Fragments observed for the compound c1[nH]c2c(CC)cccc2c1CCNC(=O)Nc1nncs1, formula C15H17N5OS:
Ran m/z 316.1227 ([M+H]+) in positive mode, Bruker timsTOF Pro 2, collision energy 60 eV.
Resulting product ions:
102.012 -- 55
117.070 -- 9
127.992 -- 18
142.066 -- 8
143.073 -- 100
156.081 -- 10
157.089 -- 14
172.113 -- 19
